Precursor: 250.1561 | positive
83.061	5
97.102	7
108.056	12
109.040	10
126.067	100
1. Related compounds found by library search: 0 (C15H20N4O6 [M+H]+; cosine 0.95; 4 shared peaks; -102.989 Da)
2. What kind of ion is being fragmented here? [M+H]+
3. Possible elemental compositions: C10H20FN3O3 (-0.2 ppm), C11H24NO3P (-2.2 ppm), C12H24ClNO2 (-2.9 ppm), C13H19N3O2 (+4.4 ppm), C10H23N3O2S (-9.1 ppm); 6 CHNOPSFCl formulas within 10 ppm
4. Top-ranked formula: C13H19N3O2
5. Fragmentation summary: 126.067 C5H8N3O+; 109.040 C5H5N2O+; 108.056 C5H6N3+
6. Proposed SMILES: Cc1cc(NC(=O)CC2CCCCC2)nc(=O)[nH]1
7. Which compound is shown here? 2-cyclohexyl-N-(6-methyl-2-oxo-1,2-dihydropyrimidin-4-yl)acetamide
8. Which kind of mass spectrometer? Bruker timsTOF Pro 2
9. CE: 40 eV
10. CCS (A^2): 165.5
